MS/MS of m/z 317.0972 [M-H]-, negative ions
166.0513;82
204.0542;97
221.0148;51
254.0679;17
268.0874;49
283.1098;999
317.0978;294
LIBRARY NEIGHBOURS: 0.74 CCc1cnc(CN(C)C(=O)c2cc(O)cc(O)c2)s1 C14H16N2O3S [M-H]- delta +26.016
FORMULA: C16H18N2O3S
PRECURSOR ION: C16H17N2O3S-
FRAGMENTS: 166.0513 C8H8NO3-
RDBE: 9
SMILES: CN(Cc1nc2c(s1)CCCC2)C(=O)c1cc(O)cc(O)c1
NAME: 3,5-dihydroxy-N-methyl-N-[(4,5,6,7-tetrahydro-1,3-benzothiazol-2-yl)methyl]benzamide
INSTRUMENT: Bruker timsTOF Pro 2
COLLISION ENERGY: 20 eV
CCS: 185.5
